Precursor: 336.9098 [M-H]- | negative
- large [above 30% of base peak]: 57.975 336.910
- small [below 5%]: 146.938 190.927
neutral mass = 337.9183
formula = C12H7BrN2OS2
smiles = O=c1[nH]c(=S)[nH]c2scc(-c3ccc(Br)cc3)c12
instrument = Orbitrap ID-X
collision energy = 20% (normalized)
